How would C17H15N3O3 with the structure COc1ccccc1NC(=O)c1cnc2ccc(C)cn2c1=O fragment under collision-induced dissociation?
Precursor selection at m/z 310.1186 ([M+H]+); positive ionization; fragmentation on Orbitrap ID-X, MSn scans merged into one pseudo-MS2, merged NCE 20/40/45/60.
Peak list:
107.036	311	C6H5NO+
110.060	550	C6H8NO+
119.060	253	C7H7N2+
177.042	531
187.050	567	C10H7N2O2+
192.065	871
205.061	265
310.119	999	C17H16N3O3+
